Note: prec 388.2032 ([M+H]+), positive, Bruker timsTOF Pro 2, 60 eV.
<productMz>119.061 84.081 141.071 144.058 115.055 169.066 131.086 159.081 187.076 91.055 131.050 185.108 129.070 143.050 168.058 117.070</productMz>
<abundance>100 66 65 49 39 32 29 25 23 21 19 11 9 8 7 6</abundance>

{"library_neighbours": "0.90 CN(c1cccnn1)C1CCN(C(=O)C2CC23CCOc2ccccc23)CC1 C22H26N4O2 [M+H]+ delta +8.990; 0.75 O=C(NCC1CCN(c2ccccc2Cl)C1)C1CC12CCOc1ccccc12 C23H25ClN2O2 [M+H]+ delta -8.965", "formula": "C24H25N3O2", "diagnostic_ions": "84.081 = tetrahydropyridinium (piperidine type)", "smiles": "O=C(C1CC12CCOc1ccccc12)N1CCCCC1c1nc2ccccc2[nH]1", "name": "2-[1-({2,3-dihydrospiro[1-benzopyran-4,1'-cyclopropan]-3'-yl}carbonyl)piperidin-2-yl]-1H-1,3-benzodiazole"}
